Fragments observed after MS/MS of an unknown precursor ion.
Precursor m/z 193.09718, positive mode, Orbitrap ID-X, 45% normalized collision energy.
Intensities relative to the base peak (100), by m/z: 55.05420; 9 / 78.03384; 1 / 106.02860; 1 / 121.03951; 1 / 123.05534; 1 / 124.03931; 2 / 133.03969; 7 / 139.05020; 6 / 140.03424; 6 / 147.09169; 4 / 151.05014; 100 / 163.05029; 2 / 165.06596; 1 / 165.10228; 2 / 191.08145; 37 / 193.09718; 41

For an [M+H]+ ion, the uncharged species has mass 193.09718 - 1.0073 = 192.0899 Da.
How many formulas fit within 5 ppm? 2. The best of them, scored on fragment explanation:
C10H12N2O2 +0.1 ppm, 96%
C5H13ClN6 +4.6 ppm, 5%
m/z 147.09169 cannot arise from C5H13ClN6, but from C10H12N2O2 it is readily C9H11N2+.
Chosen: C10H12N2O2. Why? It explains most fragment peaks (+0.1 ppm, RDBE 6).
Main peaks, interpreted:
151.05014 C7H7N2O2+, loss of C3H6
147.09169 C9H11N2+, loss of formic acid (or H2O + CO) (CH2O2)
139.05020 C6H7N2O2+, loss of C4H6
133.03969 C7H5N2O+, loss of C3H8O
55.05420 C4H7+, loss of C6H6N2O2
Fragment-to-structure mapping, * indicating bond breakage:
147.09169 *c1ccc(N2CCCC2)nc1
139.05020 *N(*)c1ccc(C(=O)O)cn1
55.05420 *CCCC*
Correct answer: O=C(O)c1ccc(N2CCCC2)nc1 with formula C10H12N2O2
